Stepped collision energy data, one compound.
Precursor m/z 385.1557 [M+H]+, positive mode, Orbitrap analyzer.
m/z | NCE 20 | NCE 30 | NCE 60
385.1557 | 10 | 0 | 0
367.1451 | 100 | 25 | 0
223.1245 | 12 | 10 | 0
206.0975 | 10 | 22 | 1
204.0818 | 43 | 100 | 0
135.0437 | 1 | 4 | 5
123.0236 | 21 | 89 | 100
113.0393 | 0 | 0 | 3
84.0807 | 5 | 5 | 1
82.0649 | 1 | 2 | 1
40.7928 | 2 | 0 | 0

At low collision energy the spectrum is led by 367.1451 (C21H20FN2O3+); at high energy, 123.0236 (C7H4FO+) takes over.
{"fragments": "367.1451 C21H20FN2O3+; 223.1245 C12H16FN2O+; 206.0975 C12H13FNO+; 204.0818 C12H11FNO+; 123.0236 C7H4FO+", "formula": "C21H21FN2O4", "smiles": "O=C(Cc1cccc(C(=O)O)c1)NC1CCN(C(=O)c2ccccc2F)CC1"}
